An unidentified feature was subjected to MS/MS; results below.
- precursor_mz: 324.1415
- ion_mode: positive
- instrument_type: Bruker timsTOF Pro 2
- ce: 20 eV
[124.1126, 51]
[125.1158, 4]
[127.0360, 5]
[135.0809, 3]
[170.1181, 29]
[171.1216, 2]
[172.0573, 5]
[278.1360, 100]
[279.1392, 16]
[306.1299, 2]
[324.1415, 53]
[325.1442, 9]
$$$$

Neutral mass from [M+H]+: 324.1415 - 1.0073 = 323.1342 Da.
formula_candidates=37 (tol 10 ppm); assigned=C17H19F2NO3; error=+2.9 ppm; rdbe=8
Explained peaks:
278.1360 C16H18F2NO+, loss of formic acid (or H2O + CO) (CH2O2)
172.0573 C8H8F2NO+, loss of C9H12O2
170.1181 C9H16NO2+, loss of C8H4F2O
127.0360 C7H5F2+, loss of C10H15NO3
124.1126 C8H14N+, loss of C9H6F2O3
Matched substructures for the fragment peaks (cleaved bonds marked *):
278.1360 *C1CC2CCCCC2N1C(=O)Cc1cccc(F)c1F
172.0573 *N(*)C(=O)Cc1cccc(F)c1F
170.1181 *N1C(C(=O)O)CC2CCCCC21
127.0360 *Cc1cccc(F)c1F
Spectrum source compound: C1CCCC2C1CC(C(=O)O)N2C(=O)Cc1cccc(F)c1F, C17H19F2NO3.
